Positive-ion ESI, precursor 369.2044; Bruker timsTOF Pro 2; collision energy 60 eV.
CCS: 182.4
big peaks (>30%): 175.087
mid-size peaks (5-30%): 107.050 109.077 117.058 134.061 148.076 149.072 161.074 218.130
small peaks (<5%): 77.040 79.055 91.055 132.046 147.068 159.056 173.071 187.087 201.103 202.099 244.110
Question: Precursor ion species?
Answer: [M+H]+
Question: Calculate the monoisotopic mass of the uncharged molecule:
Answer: 368.1961
Question: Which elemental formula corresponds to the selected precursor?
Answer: C19H25N6O2+
Question: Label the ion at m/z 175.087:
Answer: C10H11N2O+
Question: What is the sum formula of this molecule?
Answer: C19H24N6O2
Question: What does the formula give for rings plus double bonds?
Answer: 11
Question: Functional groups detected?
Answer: aniline nitrogen, urea, benzene ring, piperazine, pyrazole
Question: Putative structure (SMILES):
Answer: c1(CCNC(=O)N2CCN(c3nc4cc(C)ccc4o3)CC2)cnn(C)c1
